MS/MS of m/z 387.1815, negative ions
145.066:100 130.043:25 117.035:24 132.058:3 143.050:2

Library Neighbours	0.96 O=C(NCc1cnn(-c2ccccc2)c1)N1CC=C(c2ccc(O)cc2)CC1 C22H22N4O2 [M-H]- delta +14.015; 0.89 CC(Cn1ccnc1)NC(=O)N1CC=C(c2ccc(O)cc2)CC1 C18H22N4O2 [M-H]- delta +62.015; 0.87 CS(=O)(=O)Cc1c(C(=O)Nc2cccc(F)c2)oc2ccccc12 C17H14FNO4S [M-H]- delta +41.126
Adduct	[M-H]-
Candidate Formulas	C23H24N4O2 (-3.0 ppm), C15H31ClF2N4OS (+3.2 ppm), C21H23F3N4 (+3.3 ppm), C15H28F4N4OS (-8.3 ppm); 86 CHNOPSFCl formulas within 10 ppm
Formula	C23H24N4O2
Fragments	145.066 C10H9O-; 117.035 C8H5O-
Smiles	CC(NC(=O)N1CC=C(c2ccc(O)cc2)CC1)c1ccccc1-n1cccn1
Instrument	Bruker timsTOF Pro 2
Collision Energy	60 eV
Ccs	202.8
